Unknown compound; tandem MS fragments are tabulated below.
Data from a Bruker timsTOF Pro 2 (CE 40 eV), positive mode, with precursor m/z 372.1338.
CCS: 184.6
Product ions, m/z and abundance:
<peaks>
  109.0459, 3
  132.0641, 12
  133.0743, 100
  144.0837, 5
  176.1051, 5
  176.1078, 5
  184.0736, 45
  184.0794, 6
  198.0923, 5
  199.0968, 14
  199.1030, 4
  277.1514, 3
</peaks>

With [M+Na]+ as the ion type, we get M = 372.1338 - 22.9892 = 349.1446.
63 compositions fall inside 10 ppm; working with C17H23N3O3S (-4.1 ppm; RDBE 8).
Main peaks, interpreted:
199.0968 C11H14NNaO+, loss of C6H9N2O2S
184.0794 C9H14NOS+, loss of C8H9N2NaO2
184.0736 C10H11NNaO+, loss of C7H12N2O2S
176.1078 C11H14NO+, loss of C6H9N2NaO2S
133.0743 C6H10N2Na+, loss of C11H13NO3S
Suggested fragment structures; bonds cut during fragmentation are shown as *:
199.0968 *N1CCCc2c(C)ccc(OC)c21
176.1078 *N1CCCc2c(C)ccc(OC)c21
133.0743 *c1cn(C(C)C)cn1
Hence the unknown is COc1ccc(C)c2c1N(S(=O)(=O)c1cn(C(C)C)cn1)CCC2, corresponding to C17H23N3O3S.
